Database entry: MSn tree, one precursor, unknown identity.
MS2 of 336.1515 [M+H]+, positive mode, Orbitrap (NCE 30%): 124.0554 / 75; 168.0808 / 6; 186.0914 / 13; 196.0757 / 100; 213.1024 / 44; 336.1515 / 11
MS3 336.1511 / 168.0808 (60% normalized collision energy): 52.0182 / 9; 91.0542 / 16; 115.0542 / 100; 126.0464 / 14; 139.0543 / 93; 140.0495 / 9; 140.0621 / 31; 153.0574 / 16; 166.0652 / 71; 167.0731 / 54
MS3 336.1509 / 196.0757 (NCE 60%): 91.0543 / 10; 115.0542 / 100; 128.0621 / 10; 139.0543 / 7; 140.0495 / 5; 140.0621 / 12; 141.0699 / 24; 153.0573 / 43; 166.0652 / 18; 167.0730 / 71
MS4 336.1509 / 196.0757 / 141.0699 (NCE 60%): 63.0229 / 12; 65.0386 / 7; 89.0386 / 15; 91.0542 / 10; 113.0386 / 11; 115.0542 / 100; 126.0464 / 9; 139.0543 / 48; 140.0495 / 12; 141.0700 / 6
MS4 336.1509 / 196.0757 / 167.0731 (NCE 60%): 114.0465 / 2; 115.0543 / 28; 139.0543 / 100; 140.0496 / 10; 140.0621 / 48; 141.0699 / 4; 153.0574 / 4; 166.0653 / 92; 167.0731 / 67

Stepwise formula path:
C20H19FN3O+, minus C8H9FN2O gives C12H10N+
C20H19FN3O+, minus C7H9FN2 gives C13H10NO+, minus C2HNO gives C11H9+
C20H19FN3O+, minus C7H9FN2 gives C13H10NO+, minus CHO gives C12H9N+
Elemental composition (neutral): C20H18FN3O
Which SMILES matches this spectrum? Cc1cccc(-c2cncc(C(=O)NC(C)c3ncccc3F)c2)c1
